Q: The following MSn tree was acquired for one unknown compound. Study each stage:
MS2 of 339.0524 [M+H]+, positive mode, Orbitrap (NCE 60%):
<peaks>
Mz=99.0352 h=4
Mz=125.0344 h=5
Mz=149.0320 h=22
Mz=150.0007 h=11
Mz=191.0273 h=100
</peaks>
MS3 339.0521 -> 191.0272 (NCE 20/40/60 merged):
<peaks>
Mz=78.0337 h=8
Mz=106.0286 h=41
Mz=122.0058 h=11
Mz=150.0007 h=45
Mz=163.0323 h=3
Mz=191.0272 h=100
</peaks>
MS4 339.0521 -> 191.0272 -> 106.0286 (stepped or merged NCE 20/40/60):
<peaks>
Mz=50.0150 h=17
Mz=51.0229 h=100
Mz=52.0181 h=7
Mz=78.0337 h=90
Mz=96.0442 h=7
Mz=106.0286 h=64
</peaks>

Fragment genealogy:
C14H10F3N4OS+ -(C5H3F3N2)-> C9H7N2OS+
1. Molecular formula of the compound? C14H9F3N4OS
2. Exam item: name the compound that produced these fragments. N-(2-methyl-1,3-benzothiazol-5-yl)-4-(trifluoromethyl)pyrimidine-2-carboxamide
3. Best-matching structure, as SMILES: Cc1nc2cc(NC(=O)c3nccc(C(F)(F)F)n3)ccc2s1
